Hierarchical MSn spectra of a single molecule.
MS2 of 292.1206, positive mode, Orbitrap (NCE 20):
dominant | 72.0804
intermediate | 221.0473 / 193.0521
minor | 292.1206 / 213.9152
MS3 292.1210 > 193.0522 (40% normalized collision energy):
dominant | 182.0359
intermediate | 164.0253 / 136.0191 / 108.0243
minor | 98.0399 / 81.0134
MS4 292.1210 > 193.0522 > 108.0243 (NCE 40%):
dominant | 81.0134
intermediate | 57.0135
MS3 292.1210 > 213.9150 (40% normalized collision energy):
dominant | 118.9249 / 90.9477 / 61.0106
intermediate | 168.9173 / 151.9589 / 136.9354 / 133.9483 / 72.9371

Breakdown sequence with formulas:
C13H15FN5O2+ -(C5H9NO)-> C8H6FN4O+
Adduct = [M+H]+
Formula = C13H14FN5O2
Smiles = C1CCCN1C(=O)CNC(=O)c1cc(F)cc2n[nH]nc12
